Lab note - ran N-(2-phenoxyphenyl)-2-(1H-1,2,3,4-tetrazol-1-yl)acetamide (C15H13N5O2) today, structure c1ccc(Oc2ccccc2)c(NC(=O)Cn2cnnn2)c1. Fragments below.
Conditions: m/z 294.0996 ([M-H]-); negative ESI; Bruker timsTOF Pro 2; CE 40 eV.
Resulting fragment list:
184.0765/1.000 "C12H10NO-"|109.0158/0.098 "C3HN4O-"|108.0454/0.046 "C6H6NO-"|107.0379/0.183
